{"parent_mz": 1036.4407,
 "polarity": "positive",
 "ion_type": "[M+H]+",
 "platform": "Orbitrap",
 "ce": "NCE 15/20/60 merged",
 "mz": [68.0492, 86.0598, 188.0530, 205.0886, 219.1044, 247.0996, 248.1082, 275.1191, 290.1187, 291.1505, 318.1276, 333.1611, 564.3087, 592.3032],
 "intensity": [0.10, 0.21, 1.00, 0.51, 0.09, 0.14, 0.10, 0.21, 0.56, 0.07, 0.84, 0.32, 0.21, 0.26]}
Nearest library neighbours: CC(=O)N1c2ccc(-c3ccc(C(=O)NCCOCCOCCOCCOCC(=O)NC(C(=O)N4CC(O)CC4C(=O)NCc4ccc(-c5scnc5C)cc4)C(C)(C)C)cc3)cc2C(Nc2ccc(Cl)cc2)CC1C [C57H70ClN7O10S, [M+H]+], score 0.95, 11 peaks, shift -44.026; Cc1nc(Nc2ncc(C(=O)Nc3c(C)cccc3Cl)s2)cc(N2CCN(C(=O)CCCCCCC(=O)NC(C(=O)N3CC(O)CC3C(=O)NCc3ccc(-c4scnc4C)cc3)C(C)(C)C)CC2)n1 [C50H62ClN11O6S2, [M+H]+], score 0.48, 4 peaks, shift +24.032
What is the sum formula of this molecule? C55H66ClN7O9S
Precursor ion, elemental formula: C55H67ClN7O9S+
Give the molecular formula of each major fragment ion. 188.0530 C11H10NS+, 86.0598 C4H8NO+, 68.0492 C4H6N+
What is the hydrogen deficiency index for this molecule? 26
Which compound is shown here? MZP-54
Structural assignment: CC(=O)N1c2ccc(-c3ccc(C(=O)NCCOCCOCCOCC(=O)NC(C(=O)N4CC(O)CC4C(=O)NCc4ccc(-c5scnc5C)cc4)C(C)(C)C)cc3)cc2C(Nc2ccc(Cl)cc2)CC1C
